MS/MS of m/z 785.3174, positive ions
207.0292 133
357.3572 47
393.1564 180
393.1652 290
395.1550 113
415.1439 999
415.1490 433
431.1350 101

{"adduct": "[2M+H]+", "formula": "C23H24N2O2S", "instrument": "Bruker timsTOF Pro 2", "collision_energy": "60 eV", "ccs": "267.6"}
